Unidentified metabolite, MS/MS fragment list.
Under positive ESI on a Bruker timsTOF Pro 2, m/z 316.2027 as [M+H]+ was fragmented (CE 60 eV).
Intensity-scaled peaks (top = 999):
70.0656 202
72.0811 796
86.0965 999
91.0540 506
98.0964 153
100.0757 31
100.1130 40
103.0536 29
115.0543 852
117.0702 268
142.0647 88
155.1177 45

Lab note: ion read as [M+H]+, so M = 316.2027 - 1.0073 = 315.1954 Da.
Within 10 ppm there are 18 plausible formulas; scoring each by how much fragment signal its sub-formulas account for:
C11H25N9S +0.2 ppm, 77%
C18H25N3O2 +2.4 ppm, 100%
C11H22FN9O +7.3 ppm, 77%
C15H29N3O2S -8.3 ppm, 71%
C13H23F2N7 -9.1 ppm, 79%
Consensus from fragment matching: C18H25N3O2 (+2.4 ppm error, RDBE 8).
Breaking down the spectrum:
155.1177 C8H15N2O+, loss of C10H11NO
142.0647 C10H8N+, loss of C8H18N2O2
117.0702 C9H9+, loss of C9H17N3O2
115.0543 C9H7+, loss of C9H19N3O2
98.0964 C6H12N+, loss of C12H14N2O2
91.0540 C7H7+, loss of C11H19N3O2; benzyl/tropylium
86.0965 C5H12N+, loss of C13H14N2O2
72.0811 C4H10N+, loss of C14H16N2O2
70.0656 C4H8N+, loss of C14H18N2O2
Substructure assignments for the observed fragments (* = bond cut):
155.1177 *N1CCCN(CCC)C(=O)C1
117.0702 *CC1Cc2ccccc21
115.0543 *CC1Cc2ccccc21
98.0964 *CCCN(*)CCC
Compound: N-({bicyclo[4.2.0]octa-1,3,5-trien-7-yl}methyl)-3-oxo-4-propyl-1,4-diazepane-1-carboxamide. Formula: C18H25N3O2. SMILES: N1(C(=O)NCC2Cc3ccccc32)CCCN(CCC)C(=O)C1.
